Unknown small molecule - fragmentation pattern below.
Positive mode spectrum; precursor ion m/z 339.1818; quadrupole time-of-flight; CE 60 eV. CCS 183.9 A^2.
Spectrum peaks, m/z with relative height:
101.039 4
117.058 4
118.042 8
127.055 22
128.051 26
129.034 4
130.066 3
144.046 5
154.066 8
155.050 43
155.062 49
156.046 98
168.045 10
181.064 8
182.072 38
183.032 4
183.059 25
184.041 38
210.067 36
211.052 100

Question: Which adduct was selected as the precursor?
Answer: [M+H]+
Question: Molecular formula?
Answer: C19H22N4O2
Question: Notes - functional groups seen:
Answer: amide; tertiary amine; benzene ring; furan; pyrazole
Question: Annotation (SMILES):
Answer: c1cccc2cc(-c3n[nH]cc3C(=O)NCCN(CC)C3CC3)oc12
Question: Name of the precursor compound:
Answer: 3-(1-benzofuran-2-yl)-N-{2-[cyclopropyl(ethyl)amino]ethyl}-1H-pyrazole-4-carboxamide
